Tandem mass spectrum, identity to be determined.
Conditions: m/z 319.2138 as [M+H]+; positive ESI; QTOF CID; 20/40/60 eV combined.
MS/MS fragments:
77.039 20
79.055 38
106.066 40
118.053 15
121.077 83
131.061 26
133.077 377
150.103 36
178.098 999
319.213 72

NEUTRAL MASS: 318.2056
PRECURSOR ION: C17H27N4O2+
FORMULA: C17H26N4O2
GROUPS: amide; pyrazole
SMILES: CC1CCC(C(=O)NC2CCCc3cn(CC(N)=O)nc32)CC1
NAME: N-[2-(carbamoylmethyl)-4,5,6,7-tetrahydro-2H-indazol-7-yl]-4-methylcyclohexane-1-carboxamide
